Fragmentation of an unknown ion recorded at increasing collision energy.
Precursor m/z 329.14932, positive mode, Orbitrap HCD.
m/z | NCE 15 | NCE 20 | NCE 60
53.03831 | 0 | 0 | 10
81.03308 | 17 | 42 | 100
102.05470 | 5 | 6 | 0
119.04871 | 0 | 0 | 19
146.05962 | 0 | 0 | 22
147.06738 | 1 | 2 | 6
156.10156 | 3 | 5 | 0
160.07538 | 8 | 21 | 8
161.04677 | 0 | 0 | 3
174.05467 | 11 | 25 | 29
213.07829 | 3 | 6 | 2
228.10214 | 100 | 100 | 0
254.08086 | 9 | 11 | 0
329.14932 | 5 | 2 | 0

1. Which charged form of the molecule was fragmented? [M+H]+
2. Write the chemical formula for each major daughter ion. 254.08086 C15H12NO3+, 174.05467 C10H8NO2+, 146.05962 C9H8NO+, 81.03308 C5H5O+
3. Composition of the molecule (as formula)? C18H20N2O4
4. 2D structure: c1cocc1CN(CCOC)C(=O)c1cc2ccc(OC)cc2[nH]1
